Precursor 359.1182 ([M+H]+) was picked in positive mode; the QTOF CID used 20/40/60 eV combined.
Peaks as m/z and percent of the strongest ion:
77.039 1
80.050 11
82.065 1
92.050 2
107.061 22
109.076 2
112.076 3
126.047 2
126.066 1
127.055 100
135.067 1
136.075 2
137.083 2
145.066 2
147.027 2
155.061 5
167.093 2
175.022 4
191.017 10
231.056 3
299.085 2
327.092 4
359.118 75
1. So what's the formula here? C17H18N4O3S
2. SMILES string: COC1CN(S(=O)(=O)c2ccc3ccccc3c2)CC1c1c[nH]nn1
